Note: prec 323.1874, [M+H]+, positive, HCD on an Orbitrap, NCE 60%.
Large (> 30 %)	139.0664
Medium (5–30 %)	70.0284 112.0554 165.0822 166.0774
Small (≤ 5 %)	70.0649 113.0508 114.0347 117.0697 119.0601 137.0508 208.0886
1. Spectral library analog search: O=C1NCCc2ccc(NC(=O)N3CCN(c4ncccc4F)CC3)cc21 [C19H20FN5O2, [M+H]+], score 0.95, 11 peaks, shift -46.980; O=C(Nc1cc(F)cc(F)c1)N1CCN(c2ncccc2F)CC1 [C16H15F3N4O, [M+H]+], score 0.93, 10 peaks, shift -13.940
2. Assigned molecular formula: C16H23FN4O2
3. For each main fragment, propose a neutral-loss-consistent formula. 166.0774 C8H9FN3+, 165.0822 C9H10FN2+, 139.0664 C7H8FN2+, 137.0508 C7H6FN2+, 119.0601 C7H7N2+, 70.0284 C3H4NO+
4. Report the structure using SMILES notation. CC1(CNC(=O)N2CCN(c3ncccc3F)CC2)CCOC1
